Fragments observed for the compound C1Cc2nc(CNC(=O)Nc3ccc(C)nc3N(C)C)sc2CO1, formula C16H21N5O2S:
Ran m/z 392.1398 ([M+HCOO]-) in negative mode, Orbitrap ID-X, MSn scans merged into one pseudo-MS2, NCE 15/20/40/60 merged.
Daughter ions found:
<pre>
44.9979 / 44
110.0070 / 22
135.0798 / 16
136.0101 / 13
150.1037 / 70
165.0128 / 77
195.0233 / 54
346.1340 / 100
</pre>
